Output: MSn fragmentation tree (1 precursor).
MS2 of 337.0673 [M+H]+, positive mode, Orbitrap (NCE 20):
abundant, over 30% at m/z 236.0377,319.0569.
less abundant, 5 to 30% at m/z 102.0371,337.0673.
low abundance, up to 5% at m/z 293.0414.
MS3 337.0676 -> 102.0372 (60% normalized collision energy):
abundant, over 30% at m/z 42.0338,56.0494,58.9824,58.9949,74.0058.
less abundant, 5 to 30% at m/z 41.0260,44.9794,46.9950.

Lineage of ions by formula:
C15H17N2O3S2+ -(C11H9NO3S)-> C4H8NS+
FORMULA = C15H16N2O3S2
SMILES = C1C[S+]([O-])CCN1C(=O)c1csc(-c2ccc(OC)cc2)n1
